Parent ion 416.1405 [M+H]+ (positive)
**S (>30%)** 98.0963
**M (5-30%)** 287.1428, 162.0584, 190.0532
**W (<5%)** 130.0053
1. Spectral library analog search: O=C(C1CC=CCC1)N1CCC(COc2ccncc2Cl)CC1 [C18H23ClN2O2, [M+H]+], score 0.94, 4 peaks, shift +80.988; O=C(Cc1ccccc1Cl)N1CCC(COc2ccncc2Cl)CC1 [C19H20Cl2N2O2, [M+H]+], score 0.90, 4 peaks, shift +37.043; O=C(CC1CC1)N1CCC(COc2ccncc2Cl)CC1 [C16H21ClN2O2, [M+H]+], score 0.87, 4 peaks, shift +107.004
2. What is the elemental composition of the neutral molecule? C18H26ClN3O4S
3. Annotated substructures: amide, sulfonamide, pyridine, piperidine, aryl chloride
4. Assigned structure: c1(OCC2CCN(C(=O)C3CCN(S(C)(=O)=O)CC3)CC2)ccncc1Cl
5. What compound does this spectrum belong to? 3-chloro-4-{[1-(1-methanesulfonylpiperidine-4-carbonyl)piperidin-4-yl]methoxy}pyridine
6. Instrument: Orbitrap ID-X
7. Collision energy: 30% (normalized)
